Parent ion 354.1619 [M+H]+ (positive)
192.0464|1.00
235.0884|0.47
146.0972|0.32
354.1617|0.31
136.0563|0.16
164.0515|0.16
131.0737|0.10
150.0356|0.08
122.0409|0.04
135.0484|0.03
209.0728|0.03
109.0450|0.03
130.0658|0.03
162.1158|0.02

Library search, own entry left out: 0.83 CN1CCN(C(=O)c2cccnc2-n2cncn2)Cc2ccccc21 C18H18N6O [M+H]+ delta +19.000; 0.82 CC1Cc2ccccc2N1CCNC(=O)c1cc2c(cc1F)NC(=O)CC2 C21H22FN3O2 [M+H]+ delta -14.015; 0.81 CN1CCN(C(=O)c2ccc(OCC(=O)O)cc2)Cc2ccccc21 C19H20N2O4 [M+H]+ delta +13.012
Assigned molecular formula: C20H20FN3O2
Which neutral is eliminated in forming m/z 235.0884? C8H9N
Candidate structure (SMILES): CN1CCN(C(=O)c2cc3c(cc2F)NC(=O)CC3)Cc2ccccc21
MS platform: Bruker timsTOF Pro 2
Which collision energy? stepped 20/40/60 eV
Collision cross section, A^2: 185.7
